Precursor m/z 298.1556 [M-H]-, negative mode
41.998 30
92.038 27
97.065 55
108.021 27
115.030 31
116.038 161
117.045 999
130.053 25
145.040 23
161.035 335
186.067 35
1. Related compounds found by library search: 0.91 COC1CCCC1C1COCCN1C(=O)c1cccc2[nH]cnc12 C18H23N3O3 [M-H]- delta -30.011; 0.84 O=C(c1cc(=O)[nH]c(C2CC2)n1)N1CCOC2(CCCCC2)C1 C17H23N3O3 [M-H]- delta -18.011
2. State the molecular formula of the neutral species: C17H21N3O2
3. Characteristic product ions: 41.998 = cyanate
4. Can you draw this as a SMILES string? c1ccc2[nH]cnc2c1C(=O)N1CCOCC2(CCCC2)C1
5. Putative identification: 10-(1H-1,3-benzodiazole-4-carbonyl)-7-oxa-10-azaspiro[4.6]undecane
6. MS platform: Orbitrap ID-X
7. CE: NCE 60
